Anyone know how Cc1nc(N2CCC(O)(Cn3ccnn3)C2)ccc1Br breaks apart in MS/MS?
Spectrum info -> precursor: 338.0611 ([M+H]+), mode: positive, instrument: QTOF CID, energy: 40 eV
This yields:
Major: m/z 198.987 [C7H8BrN2+]
Moderate: m/z 251.018 [C11H12BrN2+], 239.019 [C10H12BrN2+], 213.003 [C8H10BrN2+], 169.961 [C6H5BrN+], 142.950
Minor: m/z 210.987 [C8H8BrN2+]
